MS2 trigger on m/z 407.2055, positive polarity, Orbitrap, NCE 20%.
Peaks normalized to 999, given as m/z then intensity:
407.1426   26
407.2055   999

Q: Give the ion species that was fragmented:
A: [M+Na]+
Q: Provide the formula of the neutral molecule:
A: C21H28N4O3
Q: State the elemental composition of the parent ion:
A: C21H28N4NaO3+
